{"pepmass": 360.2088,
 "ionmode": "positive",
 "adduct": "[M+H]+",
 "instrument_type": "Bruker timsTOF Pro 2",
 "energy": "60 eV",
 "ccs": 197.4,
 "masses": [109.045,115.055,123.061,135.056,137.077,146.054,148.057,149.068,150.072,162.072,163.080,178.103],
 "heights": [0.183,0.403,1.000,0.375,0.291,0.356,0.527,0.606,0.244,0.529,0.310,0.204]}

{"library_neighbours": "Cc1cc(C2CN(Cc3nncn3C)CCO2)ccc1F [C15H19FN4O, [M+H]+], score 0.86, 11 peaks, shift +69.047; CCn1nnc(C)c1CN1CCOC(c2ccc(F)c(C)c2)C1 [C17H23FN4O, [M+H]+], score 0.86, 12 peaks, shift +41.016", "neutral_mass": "359.2009", "formula": "C20H26FN3O2", "fragments": "162.072 C10H9FN+; 148.057 C9H7FN+; 146.054 C10H7F+; 135.056 C7H7N2O+; 123.061 C8H8F+", "diagnostic_ions": "109.045 = fluorobenzyl", "smiles": "Cc1cc(C2CN(Cc3noc(C4CCCCC4)n3)CCO2)ccc1F", "name": "4-[(5-cyclohexyl-1,2,4-oxadiazol-3-yl)methyl]-2-(4-fluoro-3-methylphenyl)morpholine"}
